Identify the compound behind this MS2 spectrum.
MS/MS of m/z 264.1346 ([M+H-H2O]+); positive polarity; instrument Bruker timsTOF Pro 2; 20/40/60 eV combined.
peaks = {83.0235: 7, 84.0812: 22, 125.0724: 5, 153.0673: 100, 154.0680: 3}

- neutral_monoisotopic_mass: 281.1376
- Precursor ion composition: C13H18N3O3+
- Suggest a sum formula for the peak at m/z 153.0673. C7H9N2O2+
- Which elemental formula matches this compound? C13H19N3O4
- Deduced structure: Cc1noc(CCCC(=O)N2CCCCC2C(=O)O)n1
